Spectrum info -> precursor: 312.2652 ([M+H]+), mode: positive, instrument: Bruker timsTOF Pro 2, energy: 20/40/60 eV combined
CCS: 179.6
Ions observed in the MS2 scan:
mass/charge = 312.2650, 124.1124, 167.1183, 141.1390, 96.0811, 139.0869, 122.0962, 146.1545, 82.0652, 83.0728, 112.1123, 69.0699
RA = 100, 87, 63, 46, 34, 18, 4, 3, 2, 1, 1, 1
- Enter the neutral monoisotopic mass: 311.2573
- Label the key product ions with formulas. 167.1183 C9H15N2O+; 141.1390 C8H17N2+; 139.0869 C7H11N2O+; 124.1124 C8H14N+; 122.0962 C8H12N+; 96.0811 C6H10N+
- Write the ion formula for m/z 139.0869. C7H11N2O+
- Which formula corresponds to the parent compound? C17H33N3O2
- Ring/double-bond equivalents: 3
- Structural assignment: CC(C)C(O)C(C)(C)CNC(=O)NC1CCN2CCCCC12
